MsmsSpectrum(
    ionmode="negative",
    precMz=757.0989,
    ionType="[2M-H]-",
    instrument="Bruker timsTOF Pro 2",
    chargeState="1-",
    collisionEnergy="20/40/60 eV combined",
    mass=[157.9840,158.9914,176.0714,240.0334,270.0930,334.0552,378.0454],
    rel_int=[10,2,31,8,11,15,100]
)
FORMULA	C17H14FNO6S
FRAGMENTS	378.0454 C17H13FNO6S-; 334.0552 C16H13FNO4S-; 176.0714 C10H10NO2-; 157.9840 C6H3FO2S-
GROUPS	carboxylic acid; ester; methoxy; aniline nitrogen; sulfonamide; benzene ring; aryl fluoride
SMILES	COC(=O)c1ccc2c(c1)CCN2S(=O)(=O)c1cc(C(=O)O)ccc1F
